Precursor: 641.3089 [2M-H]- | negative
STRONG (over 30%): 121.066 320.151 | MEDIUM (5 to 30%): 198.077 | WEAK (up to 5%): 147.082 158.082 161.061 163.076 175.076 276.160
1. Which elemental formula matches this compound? C17H23NO5
2. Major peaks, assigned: 320.151 C17H22NO5-; 198.077 C9H12NO4-; 175.076 C11H11O2-; 161.061 C10H9O2-; 158.082 C7H12NO3-; 121.066 C8H9O-
3. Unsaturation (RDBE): 7
4. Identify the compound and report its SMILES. Cc1ccc(OCC(=O)N(CC(=O)O)C2CCOCC2)c(C)c1
5. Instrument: Bruker timsTOF Pro 2
6. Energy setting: 20/40/60 eV combined
7. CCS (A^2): 253.7
